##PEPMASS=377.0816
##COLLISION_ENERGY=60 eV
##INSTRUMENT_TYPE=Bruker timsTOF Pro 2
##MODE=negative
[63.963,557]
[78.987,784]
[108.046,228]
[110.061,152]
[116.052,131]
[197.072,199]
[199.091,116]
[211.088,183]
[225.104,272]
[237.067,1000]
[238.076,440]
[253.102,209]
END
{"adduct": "[M-H]-", "neutral_mass": "378.0886", "formula": "C17H18N2O6S", "fragments": "237.067 C14H9N2O2-, 225.104 C14H13N2O-, 116.052 C8H6N-, 110.061 C6H8NO-, 108.046 C6H6NO-, 78.987 CH3O2S-, 63.963 O2S-", "rdbe": "10", "smiles": "c12ccc(C(=O)NCc3cc(C(=O)O)c(C)o3)cc1CCN2S(C)(=O)=O"}
